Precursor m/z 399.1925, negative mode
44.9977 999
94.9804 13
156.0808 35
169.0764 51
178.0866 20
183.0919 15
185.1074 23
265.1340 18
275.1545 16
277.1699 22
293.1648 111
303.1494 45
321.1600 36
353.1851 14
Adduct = [M+HCOO]-
Neutral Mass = 354.1943
Formula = C21H26N2O3
Smiles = COC(=O)C1C(O)CCC2CN3CCc4c([nH]c5ccccc45)C3CC21
Reported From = Catharanthus roseus, Rauvolfia serpentina, Uncaria callophylla and others
Instrument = Orbitrap ID-X
Collision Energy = NCE 60
